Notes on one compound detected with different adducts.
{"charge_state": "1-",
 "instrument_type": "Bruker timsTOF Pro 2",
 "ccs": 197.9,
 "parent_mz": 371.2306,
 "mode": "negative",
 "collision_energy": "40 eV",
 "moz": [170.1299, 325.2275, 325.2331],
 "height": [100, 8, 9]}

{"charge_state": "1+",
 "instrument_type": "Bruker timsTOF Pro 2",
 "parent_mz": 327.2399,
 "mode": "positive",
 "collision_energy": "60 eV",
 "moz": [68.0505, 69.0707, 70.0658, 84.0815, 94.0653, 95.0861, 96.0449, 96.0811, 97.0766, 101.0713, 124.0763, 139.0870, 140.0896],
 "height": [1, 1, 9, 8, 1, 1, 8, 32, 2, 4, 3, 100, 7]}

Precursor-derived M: 326.2324 from 371.2306 as [M+HCOO]-; 326.2326 from 327.2399 as [M+H]+.
formula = C16H30N4O3
fragments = from the [M+H]+ precursor, 139.0870 C7H11N2O+; 96.0811 C6H10N+; 96.0449 C5H6NO+; 84.0815 C5H10N+; 70.0658 C4H8N+
smiles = CNC(=O)CN1CCC(NC(=O)NC2CCOC(C)(C)C2)CC1
